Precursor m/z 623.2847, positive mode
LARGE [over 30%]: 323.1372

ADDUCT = [2M+Na]+
NEUTRAL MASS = 300.1474
FORMULA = C17H20N2O3
PRECURSOR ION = C34H40N4NaO6+
FRAGMENTS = 323.1372 C17H20N2NaO3+
INSTRUMENT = Bruker timsTOF Pro 2
COLLISION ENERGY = 20 eV
CCS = 246.6
